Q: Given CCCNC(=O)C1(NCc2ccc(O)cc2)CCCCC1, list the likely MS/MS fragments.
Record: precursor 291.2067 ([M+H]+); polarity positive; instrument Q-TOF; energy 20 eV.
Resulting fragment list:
98.096 <42.2> C6H12N+ | 107.049 <49.1> C7H7O+ | 168.139 <13.7> C10H18NO+ | 185.165 <100.0> C10H21N2O+ | 204.138 <2.7> C13H18NO+ | 291.207 <2.8> C17H27N2O2+
